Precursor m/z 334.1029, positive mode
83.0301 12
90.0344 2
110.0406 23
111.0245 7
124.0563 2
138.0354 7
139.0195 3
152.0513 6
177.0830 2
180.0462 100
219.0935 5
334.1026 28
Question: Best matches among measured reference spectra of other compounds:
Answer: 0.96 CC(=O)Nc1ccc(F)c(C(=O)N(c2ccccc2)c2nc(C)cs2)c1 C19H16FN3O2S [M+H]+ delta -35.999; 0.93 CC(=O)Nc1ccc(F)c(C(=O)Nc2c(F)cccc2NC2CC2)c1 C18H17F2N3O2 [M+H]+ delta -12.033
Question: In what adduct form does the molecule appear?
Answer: [M+H]+
Question: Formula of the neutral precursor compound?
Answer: C16H16FN3O2S
Question: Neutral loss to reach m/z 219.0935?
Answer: C4H5NOS
Question: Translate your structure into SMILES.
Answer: CC(=O)Nc1ccc(F)c(C(=O)N(c2nc(C)cs2)C2CC2)c1
Question: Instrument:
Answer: Bruker timsTOF Pro 2
Question: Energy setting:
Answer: 20/40/60 eV combined
